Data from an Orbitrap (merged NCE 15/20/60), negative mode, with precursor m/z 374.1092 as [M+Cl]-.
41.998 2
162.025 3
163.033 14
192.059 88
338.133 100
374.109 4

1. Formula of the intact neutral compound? C19H21N3OS
2. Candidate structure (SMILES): CCC(C(=O)NCCc1ncc(-c2cccs2)[nH]1)c1ccccc1
